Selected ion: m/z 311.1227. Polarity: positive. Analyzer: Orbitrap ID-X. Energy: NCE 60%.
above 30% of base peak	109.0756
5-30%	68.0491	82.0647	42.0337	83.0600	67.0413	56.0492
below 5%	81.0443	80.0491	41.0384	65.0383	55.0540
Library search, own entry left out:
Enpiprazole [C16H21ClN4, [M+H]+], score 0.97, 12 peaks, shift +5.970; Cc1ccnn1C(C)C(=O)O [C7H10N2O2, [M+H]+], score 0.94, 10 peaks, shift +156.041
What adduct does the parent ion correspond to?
[M+H]+
Formula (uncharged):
C13H13F3N6
Assigned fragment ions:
109.0756 C6H9N2+, 83.0600 C4H7N2+, 81.0443 C4H5N2+, 80.0491 C5H6N+, 42.0337 C2H4N+
Which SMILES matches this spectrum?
Cn1cc(CCNc2nccn3nc(C(F)(F)F)cc23)cn1
